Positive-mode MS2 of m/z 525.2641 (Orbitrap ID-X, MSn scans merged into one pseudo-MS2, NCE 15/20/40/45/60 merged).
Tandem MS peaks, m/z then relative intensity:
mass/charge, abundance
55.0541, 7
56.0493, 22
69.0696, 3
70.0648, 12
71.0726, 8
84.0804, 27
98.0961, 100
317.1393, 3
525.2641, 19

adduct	[M+H]+
neutral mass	524.2570
formula	C27H36N6O3S
fragments	98.0961 C6H12N+, 84.0804 C5H10N+, 71.0726 C4H9N+, 70.0648 C4H8N+, 56.0493 C3H6N+
diagnostic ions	70.0648 = pyrrolinium (proline/pyrrolidine immonium)
smiles	Cc1cnc(Nc2ccc(OCCN3CCCC3)cc2)nc1Nc1cccc(S(=O)(=O)NC(C)(C)C)c1
name	Fedratinib
